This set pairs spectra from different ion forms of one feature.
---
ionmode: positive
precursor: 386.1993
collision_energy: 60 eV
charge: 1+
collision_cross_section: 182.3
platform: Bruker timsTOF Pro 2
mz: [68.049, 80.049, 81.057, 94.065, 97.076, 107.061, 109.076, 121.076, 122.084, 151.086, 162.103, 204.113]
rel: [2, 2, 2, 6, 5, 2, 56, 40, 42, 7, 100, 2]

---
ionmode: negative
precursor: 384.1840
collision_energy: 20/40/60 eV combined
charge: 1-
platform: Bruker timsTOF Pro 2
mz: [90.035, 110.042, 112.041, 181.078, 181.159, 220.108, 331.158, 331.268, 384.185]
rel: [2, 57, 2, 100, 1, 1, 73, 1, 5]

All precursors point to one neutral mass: 385.1920 from 386.1993 as [M+H]+; 385.1913 from 384.1840 as [M-H]-.
Q: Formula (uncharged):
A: C20H24FN5O2
Q: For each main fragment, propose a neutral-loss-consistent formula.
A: from the [M-H]- precursor, 331.158 C17H20FN4O2-; 181.078 C9H10FN2O-; 110.042 C6H5FN-
Q: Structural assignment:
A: Cc1nn(CCC#N)c(C)c1CCC(=O)N(C)CC(=O)Nc1cccc(F)c1
Q: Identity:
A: 3-[1-(2-cyanoethyl)-3,5-dimethyl-1H-pyrazol-4-yl]-N-{[(3-fluorophenyl)carbamoyl]methyl}-N-methylpropanamide
